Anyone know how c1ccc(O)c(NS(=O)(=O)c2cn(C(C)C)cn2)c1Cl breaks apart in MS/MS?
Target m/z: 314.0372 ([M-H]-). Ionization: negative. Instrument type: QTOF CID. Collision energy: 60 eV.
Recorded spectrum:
63.964:7 67.032:19 109.078:100
CCS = 167.8
